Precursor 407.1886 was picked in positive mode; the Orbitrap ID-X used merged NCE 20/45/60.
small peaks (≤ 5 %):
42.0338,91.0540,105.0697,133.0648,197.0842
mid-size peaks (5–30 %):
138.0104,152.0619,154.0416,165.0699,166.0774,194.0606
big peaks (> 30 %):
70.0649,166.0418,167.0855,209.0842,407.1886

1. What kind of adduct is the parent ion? [M+H]+
2. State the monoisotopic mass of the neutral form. 406.1812
3. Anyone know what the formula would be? C25H27ClN2O
4. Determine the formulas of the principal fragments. 209.0842 C11H14ClN2+, 167.0855 C13H11+, 166.0418 C9H9ClN+, 138.0104 C7H5ClN+, 70.0649 C4H8N+
5. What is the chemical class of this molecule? Benzene and substituted derivatives / Diphenylmethanes
6. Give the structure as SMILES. OC(CN1CCN(c2cccc(Cl)c2)CC1)C(c1ccccc1)c1ccccc1
